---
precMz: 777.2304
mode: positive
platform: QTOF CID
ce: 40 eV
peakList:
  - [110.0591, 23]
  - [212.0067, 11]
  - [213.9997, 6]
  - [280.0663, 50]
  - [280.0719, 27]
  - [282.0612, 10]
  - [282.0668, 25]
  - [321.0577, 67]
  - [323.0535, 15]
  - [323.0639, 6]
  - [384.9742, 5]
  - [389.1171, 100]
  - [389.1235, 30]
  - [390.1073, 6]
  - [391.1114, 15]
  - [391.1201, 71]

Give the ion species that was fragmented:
[2M+H]+
Anyone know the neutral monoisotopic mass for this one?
388.1125
Identify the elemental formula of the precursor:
C38H43Cl2N8O2S2+
Which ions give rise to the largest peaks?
321.0577 C14H14ClN4OS+; 110.0591 C6H8NO+
Top-ranked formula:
C19H21ClN4OS
Rings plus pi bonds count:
11
What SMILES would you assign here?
Cc1noc(C)c1CSc1nnc(-c2ccccc2Cl)n1C1CCCC1
Title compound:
3-(2-chlorophenyl)-4-cyclopentyl-5-{[(3,5-dimethyl-1,2-oxazol-4-yl)methyl]sulfanyl}-4H-1,2,4-triazole
